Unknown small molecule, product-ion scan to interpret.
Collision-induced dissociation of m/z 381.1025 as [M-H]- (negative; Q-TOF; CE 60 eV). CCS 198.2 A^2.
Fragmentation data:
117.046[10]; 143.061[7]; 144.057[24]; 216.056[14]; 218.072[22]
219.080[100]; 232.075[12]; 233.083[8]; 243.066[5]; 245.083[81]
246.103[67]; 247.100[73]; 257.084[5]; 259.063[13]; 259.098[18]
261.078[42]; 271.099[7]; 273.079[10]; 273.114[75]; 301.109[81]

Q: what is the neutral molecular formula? C19H18N4O3S. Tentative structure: CS(=O)(=O)c1ccc2ncnc(Nc3cccc(N4CCCC4=O)c3)c2c1.
